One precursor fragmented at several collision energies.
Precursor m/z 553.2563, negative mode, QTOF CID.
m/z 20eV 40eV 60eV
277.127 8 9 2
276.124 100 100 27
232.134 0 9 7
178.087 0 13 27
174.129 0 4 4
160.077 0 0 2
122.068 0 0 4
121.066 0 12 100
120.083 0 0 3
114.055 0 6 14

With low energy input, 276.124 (C15H18NO4-) is the prominent product ion; with high energy input, 121.066 (C8H9O-) is.
ADDUCT	[2M-H]-
FRAGMENTS	276.124 C15H18NO4-, 178.087 C10H12NO2-, 121.066 C8H9O-, 114.055 C5H8NO2-
FORMULA	C15H19NO4
SMILES	Cc1cccc(C)c1OCC(=O)N1CCC(C(=O)O)C1
